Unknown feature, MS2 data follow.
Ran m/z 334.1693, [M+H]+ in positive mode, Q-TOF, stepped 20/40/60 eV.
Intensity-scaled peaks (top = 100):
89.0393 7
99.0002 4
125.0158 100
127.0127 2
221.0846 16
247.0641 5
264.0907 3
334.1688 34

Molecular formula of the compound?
C18H24ClN3O
Which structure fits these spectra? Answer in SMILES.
C(=O)(NC(CC)CC)c1c(C)nn(Cc2ccccc2Cl)c1C
